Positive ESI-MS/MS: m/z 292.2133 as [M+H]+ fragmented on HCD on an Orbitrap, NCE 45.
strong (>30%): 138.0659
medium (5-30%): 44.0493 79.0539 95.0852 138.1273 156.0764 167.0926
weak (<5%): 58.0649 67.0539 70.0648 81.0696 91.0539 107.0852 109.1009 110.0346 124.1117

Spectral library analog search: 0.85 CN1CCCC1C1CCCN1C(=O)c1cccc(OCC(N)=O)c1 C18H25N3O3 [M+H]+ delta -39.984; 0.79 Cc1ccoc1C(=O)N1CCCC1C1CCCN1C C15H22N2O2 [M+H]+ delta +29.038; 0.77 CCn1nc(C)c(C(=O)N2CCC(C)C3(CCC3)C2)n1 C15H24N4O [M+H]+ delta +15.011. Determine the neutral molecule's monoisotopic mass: 291.2059. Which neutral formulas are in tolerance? C15H25N5O (+0.4 ppm), C15H33NS2 (+2.0 ppm), C12H26FN5O2 (-3.5 ppm), C14H29NO5 (+5.0 ppm). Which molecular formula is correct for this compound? C15H25N5O. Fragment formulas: 167.0926 C7H11N4O+, 138.1273 C9H16N+, 138.0659 C6H8N3O+, 79.0539 C6H7+, 44.0493 C2H6N+. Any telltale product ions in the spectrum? 70.0648 = pyrrolinium (proline/pyrrolidine immonium). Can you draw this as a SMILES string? CCn1nc(C)c(C(=O)N2CCC3(CCCN3C)CC2)n1. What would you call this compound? 8-(2-ethyl-5-methyl-2H-1,2,3-triazole-4-carbonyl)-1-methyl-1,8-diazaspiro[4.5]decane.
